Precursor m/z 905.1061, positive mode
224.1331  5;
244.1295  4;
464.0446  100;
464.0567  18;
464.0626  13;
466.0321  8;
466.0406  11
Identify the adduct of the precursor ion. [2M+Na]+. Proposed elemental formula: C19H15N5O4S2. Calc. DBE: 15. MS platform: Bruker timsTOF Pro 2. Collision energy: 20/40/60 eV combined.
